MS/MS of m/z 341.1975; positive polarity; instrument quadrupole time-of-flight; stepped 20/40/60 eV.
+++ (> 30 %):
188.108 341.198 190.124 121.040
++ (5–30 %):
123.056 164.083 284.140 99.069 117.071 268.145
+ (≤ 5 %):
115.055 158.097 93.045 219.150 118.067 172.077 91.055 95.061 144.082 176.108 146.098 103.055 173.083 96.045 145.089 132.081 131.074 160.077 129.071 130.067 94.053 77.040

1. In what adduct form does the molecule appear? [M+H]+
2. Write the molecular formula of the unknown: C19H24N4O2
3. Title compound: N,3-dimethyl-N-{[(2S,3S)-4-methyl-3-phenylmorpholin-2-yl]methyl}pyridazine-4-carboxamide
4. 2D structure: Cc1nnccc1C(=O)N(C)CC1OCCN(C)C1c1ccccc1
